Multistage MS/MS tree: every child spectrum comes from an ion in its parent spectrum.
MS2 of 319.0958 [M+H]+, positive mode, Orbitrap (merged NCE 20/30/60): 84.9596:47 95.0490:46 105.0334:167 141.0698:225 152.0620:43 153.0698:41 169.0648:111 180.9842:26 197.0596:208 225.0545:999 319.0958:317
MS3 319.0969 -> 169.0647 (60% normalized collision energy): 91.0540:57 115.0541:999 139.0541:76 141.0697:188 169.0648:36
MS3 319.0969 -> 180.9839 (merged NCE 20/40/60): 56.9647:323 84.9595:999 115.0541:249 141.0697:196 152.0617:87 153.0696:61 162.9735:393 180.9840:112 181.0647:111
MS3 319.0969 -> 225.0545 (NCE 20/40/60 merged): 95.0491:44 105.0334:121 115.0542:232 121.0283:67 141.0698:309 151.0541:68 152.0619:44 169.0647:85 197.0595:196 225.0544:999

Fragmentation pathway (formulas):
C20H15O4+ -(C8H6O3)-> C12H9O+
C20H15O4+ -(C6H6O)-> C14H9O3+
Determine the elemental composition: C20H14O4. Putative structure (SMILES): O=C1OC(c2ccc(O)cc2)(c2ccc(O)cc2)c2ccccc21. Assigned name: phenolphthalein.
